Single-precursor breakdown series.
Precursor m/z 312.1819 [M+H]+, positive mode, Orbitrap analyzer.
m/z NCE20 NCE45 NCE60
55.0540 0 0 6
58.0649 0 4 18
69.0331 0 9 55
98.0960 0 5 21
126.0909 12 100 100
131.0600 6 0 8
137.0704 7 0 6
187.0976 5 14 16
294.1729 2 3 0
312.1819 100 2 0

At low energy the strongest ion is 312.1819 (C17H22N5O+), but at high energy 126.0909 (C7H12NO+) outgrows it.
- Formula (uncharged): C17H21N5O
- Assigned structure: c1(-c2cc(NC(C)CN3CCCC3=O)nc(C)n2)ccccn1
